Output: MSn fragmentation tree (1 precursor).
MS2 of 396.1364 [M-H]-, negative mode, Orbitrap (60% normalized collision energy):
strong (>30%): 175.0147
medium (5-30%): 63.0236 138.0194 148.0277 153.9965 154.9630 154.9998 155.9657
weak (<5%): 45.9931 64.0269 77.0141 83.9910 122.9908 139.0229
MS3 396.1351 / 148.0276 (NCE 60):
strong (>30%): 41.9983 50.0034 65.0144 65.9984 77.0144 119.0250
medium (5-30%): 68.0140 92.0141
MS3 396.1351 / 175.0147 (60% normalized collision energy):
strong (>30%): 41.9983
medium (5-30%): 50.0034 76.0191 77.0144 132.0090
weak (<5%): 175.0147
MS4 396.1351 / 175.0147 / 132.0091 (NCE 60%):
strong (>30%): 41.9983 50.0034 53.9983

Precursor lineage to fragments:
C21H19FN3O4-, minus C14H15FNO2 gives C7H4N2O2-
C21H19FN3O4-, minus C13H16FNO gives C8H3N2O3-, minus CHNO gives C7H2NO2-
Question: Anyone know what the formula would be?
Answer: C21H20FN3O4
Question: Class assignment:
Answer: Piperidines / Benzylpiperidines
Question: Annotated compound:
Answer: Radiprodil
Question: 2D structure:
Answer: O=C(Nc1ccc2[nH]c(=O)oc2c1)C(=O)N1CCC(Cc2ccc(F)cc2)CC1
